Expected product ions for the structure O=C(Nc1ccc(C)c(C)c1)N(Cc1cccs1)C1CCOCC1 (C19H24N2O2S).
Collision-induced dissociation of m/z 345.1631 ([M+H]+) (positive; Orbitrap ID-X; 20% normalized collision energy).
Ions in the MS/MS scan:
70.0648:4 85.0644:2 97.0102:100 102.0909:32 114.0909:26 119.0488:3 134.0960:17 198.0947:2 218.0999:9 258.0950:2 345.1633:6
